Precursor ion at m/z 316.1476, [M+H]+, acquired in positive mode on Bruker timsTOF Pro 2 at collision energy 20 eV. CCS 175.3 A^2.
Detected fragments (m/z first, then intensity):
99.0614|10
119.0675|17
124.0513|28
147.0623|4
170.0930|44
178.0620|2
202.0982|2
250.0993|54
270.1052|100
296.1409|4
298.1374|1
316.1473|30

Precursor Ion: C14H20F2N3O3+
Formula: C14H19F2N3O3
Name: ethyl 3-(4,4-difluorocyclohexaneamido)-1-methyl-1H-pyrazole-4-carboxylate
Smiles: CCOC(=O)c1cn(C)nc1NC(=O)C1CCC(F)(F)CC1
